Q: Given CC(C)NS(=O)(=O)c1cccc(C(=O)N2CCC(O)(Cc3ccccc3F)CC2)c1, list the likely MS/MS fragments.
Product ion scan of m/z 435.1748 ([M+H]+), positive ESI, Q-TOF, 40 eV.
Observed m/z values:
105.0337 18
109.0449 12
134.0604 11
168.9958 35
178.0868 13
184.0068 45
226.0538 100
375.1186 13
Collision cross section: 208.4
